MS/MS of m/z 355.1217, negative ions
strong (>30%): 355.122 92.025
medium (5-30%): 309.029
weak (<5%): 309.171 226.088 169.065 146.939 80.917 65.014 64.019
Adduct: [M+Cl]-
Candidate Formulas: C12H21F5N2O2 (-0.1 ppm), C20H20N2O2 (-0.6 ppm), C15H20F4N2O (+3.5 ppm); 18 CHNOPSFCl formulas within 5 ppm
Formula: C20H20N2O2
Smiles: O=C(NCCC(O)c1cccc2ccccc12)Nc1ccccc1
Instrument: Orbitrap ID-X, MSn scans merged into one pseudo-MS2
Collision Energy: NCE 15/20/40/60 merged
